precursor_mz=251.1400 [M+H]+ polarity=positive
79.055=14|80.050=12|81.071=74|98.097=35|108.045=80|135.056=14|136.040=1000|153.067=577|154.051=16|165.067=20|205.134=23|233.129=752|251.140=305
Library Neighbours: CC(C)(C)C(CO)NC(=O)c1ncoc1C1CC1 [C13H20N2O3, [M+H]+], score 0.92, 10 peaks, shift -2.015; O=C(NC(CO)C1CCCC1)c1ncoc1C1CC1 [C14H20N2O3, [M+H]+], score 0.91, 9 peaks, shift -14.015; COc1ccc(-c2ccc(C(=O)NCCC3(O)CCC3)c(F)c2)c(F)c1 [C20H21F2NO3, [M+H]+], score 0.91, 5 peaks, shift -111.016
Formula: C13H18N2O3
Rdbe: 6
Smiles: O=C(NC1CCCCC1O)c1ncoc1C1CC1
Instrument: Bruker timsTOF Pro 2
Collision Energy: 20 eV
Ccs: 157.0
